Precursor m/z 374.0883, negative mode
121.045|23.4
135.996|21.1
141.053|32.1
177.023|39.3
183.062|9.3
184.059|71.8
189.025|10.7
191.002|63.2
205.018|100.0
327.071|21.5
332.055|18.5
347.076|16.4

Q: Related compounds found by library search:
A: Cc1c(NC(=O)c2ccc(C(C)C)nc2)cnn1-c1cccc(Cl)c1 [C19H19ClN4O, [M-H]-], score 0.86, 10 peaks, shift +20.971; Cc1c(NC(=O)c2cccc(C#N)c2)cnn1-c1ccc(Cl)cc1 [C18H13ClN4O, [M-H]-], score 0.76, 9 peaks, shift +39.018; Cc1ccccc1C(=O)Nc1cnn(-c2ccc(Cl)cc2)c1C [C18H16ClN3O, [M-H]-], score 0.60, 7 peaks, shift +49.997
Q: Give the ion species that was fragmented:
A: [M-H]-
Q: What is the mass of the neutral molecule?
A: 375.0950
Q: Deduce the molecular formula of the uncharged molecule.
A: C19H16ClF2N3O
Q: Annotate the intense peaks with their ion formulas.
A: 205.018 C10H6ClN2O-; 184.059 C9H8F2NO-; 177.023 C9H6ClN2-
Q: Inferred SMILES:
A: Cc1c(NC(=O)c2ccc(C(C)(F)F)cc2)cnn1-c1ccc(Cl)cc1
Q: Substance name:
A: N-[1-(4-chlorophenyl)-5-methyl-1H-pyrazol-4-yl]-4-(1,1-difluoroethyl)benzamide
Q: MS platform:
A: Bruker timsTOF Pro 2
Q: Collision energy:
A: 40 eV
Q: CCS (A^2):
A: 194.6
